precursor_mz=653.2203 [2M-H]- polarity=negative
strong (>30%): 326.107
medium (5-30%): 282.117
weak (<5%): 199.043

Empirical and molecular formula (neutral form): C15H21NO5S
Write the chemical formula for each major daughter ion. 326.107 C15H20NO5S-; 282.117 C14H20NO3S-; 199.043 C9H11O3S-
Compute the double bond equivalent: 6
Please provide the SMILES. COc1cc(C)c(S(=O)(=O)N2CCC(C(=O)O)CC2)cc1C
Which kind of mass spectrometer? Bruker timsTOF Pro 2
CE: 40 eV
Collision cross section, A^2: 237.2
